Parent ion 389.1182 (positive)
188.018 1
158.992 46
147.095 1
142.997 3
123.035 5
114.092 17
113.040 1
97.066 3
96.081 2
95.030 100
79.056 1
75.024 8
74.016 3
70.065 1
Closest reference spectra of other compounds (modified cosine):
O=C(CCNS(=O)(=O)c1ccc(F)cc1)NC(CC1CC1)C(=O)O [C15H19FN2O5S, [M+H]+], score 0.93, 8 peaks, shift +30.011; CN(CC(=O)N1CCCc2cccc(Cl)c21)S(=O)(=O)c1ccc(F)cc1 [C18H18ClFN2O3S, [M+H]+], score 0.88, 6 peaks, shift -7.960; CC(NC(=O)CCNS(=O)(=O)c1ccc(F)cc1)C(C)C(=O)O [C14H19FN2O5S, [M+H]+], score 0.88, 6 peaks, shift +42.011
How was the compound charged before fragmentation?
[M+H]+
What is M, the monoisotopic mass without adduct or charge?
388.1104
Candidate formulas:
C17H25O6PS (-0.1 ppm), C16H21FN2O6S (+1.3 ppm), C10H25N6O4PS2 (-1.8 ppm), C22H16F4O2 (+5.9 ppm); 164 CHNOPSFCl formulas within 10 ppm
MolecularFormula:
C16H21FN2O6S
Which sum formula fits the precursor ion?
C16H22FN2O6S+
Main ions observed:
158.992 C6H4FO2S+; 114.092 C6H12NO+; 95.030 C6H4F+
Which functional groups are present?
carboxylic acid; amide; sulfonamide; benzene ring; aryl fluoride
Molecule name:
2-[3-(4-fluorobenzenesulfonamido)propanamido]-2-(oxan-3-yl)acetic acid
Annotated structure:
O=C(CCNS(=O)(=O)c1ccc(F)cc1)NC(C(=O)O)C1CCCOC1
Which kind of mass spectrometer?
Bruker timsTOF Pro 2
Which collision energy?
60 eV
Collision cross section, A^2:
267.7
